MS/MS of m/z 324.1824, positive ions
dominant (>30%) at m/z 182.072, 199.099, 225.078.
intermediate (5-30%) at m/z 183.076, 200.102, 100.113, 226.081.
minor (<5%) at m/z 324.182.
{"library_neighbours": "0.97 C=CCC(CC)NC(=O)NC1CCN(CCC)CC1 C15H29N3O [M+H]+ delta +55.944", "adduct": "[M+H]+", "neutral_mass": "323.1746", "formula": "C18H21N5O", "precursor_ion": "C18H22N5O+", "fragments": "225.078 C12H9N4O+; 199.099 C11H11N4+; 182.072 C11H8N3+", "smiles": "N#Cc1cccc(-c2c[nH]c(CNC(=O)NC3CCCCC3)n2)c1", "instrument": "Bruker timsTOF Pro 2", "collision_energy": "20 eV", "ccs": "191.1"}
